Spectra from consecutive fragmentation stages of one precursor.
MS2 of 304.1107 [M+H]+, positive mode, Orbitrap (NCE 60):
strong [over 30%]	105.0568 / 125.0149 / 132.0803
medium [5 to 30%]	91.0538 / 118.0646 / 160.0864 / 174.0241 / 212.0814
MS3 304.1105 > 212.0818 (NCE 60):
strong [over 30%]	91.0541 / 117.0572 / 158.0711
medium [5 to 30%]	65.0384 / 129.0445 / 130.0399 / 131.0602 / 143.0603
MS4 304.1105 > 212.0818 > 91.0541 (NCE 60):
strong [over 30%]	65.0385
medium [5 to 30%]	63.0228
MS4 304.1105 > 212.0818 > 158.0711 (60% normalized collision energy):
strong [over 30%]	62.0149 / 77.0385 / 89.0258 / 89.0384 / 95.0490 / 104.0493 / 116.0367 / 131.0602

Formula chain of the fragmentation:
C15H18N3O2S+ -(C3H8OS)-> C12H10N3O+ -(C3H2O)-> C9H8N3+
- Formula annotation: C15H17N3O2S
- Which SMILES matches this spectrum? CSc1nccc(Oc2ccc(N3CCOCC3)cc2)n1
